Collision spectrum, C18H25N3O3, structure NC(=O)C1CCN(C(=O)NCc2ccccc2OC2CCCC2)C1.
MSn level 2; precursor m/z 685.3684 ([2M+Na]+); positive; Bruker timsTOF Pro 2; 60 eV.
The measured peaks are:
137.0687 120
180.0758 117
286.1165 139
354.1795 999
Collision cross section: 256.0
